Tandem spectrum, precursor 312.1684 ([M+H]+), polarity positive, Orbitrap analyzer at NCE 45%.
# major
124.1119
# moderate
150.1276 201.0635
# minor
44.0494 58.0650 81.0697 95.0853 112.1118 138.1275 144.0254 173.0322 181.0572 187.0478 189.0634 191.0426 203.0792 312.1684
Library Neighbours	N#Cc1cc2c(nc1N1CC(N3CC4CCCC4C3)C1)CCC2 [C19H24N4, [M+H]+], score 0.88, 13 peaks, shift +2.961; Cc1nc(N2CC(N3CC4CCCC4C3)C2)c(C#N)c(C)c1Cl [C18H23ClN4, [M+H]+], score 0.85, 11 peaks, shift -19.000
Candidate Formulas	C16H20F3N3 (+0.6 ppm), C11H26FN5S2 (-0.8 ppm), C13H21F4N3O (-3.1 ppm); 10 CHNOPSFCl formulas within 5 ppm
Formula	C16H20F3N3
Fragments	203.0792 C9H10F3N2+; 201.0635 C9H8F3N2+; 189.0634 C8H8F3N2+; 150.1276 C10H16N+; 124.1119 C8H14N+
Rdbe	7
Smiles	C(F)(F)(F)c1cccnc1N1CC(N2CC3CCCC3C2)C1
